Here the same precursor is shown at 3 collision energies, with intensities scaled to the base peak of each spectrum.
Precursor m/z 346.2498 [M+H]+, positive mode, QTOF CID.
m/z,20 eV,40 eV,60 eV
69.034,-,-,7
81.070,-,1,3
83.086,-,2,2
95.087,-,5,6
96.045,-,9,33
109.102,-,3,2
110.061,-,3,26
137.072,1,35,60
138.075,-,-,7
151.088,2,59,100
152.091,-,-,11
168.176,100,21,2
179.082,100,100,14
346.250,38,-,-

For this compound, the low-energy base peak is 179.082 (C9H11N2O2+) and the high-energy base peak is 151.088 (C8H11N2O+).
fragments: 179.082 C9H11N2O2+; 168.176 C11H22N+; 151.088 C8H11N2O+; 137.072 C7H9N2O+; 110.061 C6H8NO+; 96.045 C5H6NO+
formula: C20H31N3O2
smiles: Cc1nc(C)c(CCC(=O)N2CCCC2CC2CCCCC2)c(=O)[nH]1
name: 5-{3-[2-(cyclohexylmethyl)pyrrolidin-1-yl]-3-oxopropyl}-2,6-dimethyl-3,4-dihydropyrimidin-4-one
